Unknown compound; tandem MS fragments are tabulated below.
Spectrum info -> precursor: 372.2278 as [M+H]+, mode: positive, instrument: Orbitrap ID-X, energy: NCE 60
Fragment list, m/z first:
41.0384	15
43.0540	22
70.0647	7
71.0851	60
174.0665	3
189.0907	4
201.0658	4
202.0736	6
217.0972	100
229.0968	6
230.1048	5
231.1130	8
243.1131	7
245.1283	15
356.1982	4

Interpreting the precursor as [M+H]+ gives M = 372.2278 - 1.0073, i.e. 371.2205 Da.
20 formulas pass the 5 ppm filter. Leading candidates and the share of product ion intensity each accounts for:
C11H27F2N9O3 +0.1 ppm, 87%
C21H29N3O3 -1.0 ppm, 96%
C12H31FN7O3P -1.3 ppm, 89%
C16H30ClN7O +1.3 ppm, 92%
C13H31ClFN7O2 -1.8 ppm, 49%
C21H29N3O3 was retained as the molecular formula: -1.0 ppm, RDBE 9, best fragment agreement.
Identify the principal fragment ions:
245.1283 C14H17N2O2+, loss of C7H13NO
217.0972 C12H13N2O2+, loss of C9H17NO
71.0851 C5H11+, loss of C16H19N3O3
43.0540 C3H7+, loss of C18H23N3O3
41.0384 C3H5+, loss of C18H25N3O3
Explained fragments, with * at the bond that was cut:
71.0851 *C(CC)CC
Pretty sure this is 1-[2-(3,4-DIMETHOXYPHENYL)-4H,5H,6H,7H,8H-PYRAZOLO[1,5-A][1,4]DIAZEPIN-5-YL]-2-ETHYLBUTAN-1-ONE, C21H29N3O3, SMILES CCC(CC)C(=O)N1CCCn2nc(-c3ccc(OC)c(OC)c3)cc2C1.
